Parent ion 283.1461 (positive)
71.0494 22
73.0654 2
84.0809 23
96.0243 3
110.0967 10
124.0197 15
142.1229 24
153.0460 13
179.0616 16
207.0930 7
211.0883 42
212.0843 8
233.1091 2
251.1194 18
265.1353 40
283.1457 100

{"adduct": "[M+H]+", "formula": "C14H19FN2O3", "fragments": "265.1353 C14H18FN2O2+; 211.0883 C10H12FN2O2+; 142.1229 C8H16NO+", "smiles": "COCC1CN(C(=O)c2ccc(F)cn2)CC(C)(C)O1", "instrument": "Bruker timsTOF Pro 2", "collision_energy": "20 eV", "ccs": "160.9"}
